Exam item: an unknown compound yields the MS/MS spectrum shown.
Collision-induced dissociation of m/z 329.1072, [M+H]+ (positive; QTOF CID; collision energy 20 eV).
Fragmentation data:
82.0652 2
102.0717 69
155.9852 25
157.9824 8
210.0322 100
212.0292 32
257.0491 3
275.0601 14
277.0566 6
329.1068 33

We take [M+H]+, so the intact neutral weighs 329.1072 - 1.0073 = 328.0999 Da.
72 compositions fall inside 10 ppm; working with C15H18ClFN2O3 (+2.8 ppm; RDBE 7).
MS2 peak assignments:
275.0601 C11H13ClFN2O3+, loss of C4H6
210.0322 C10H9ClNO2+, loss of C5H10FNO
155.9852 C6H3ClNO2+, loss of C9H16FNO
102.0717 C5H9FN+, loss of C10H10ClNO3
Fragments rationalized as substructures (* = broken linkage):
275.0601 *Oc1ncc(C(=O)N2CC(F)CC2CO)cc1Cl
210.0322 *C(=O)c1cnc(OCC2CC2)c(Cl)c1
155.9852 *Oc1ncc(C(*)=O)cc1Cl
102.0717 *CC1CC(F)CN1*
Spectrum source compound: O=C(c1cnc(OCC2CC2)c(Cl)c1)N1CC(F)CC1CO, C15H18ClFN2O3.
